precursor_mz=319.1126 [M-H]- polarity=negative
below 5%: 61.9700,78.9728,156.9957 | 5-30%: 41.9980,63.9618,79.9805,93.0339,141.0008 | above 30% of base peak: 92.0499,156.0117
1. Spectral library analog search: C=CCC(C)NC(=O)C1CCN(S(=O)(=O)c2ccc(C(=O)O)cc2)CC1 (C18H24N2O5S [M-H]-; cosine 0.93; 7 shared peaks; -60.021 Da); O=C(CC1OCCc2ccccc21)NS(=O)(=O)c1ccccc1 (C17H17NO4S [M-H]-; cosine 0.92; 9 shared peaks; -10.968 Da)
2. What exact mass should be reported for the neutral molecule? 320.1195
3. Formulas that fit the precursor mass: C8H22ClFN6O2S (+0.4 ppm), C24H16O (-0.7 ppm), C16H20N2O3S (+1.3 ppm), C13H24ClF3OS (+3.2 ppm), C12H24F3O2PS (+3.8 ppm); 29 CHNOPSFCl formulas within 5 ppm
4. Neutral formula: C16H20N2O3S
5. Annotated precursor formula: C16H19N2O3S-
6. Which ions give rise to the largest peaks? 156.0117 C6H6NO2S-; 93.0339 C6H5O-; 92.0499 C6H6N-; 79.9805 H2NO2S-; 63.9618 O2S-
7. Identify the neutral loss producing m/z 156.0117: C10H13NO
8. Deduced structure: Cc1c(C2CCCCC2)noc1NS(=O)(=O)c1ccccc1
9. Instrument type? Orbitrap ID-X
10. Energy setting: NCE 60
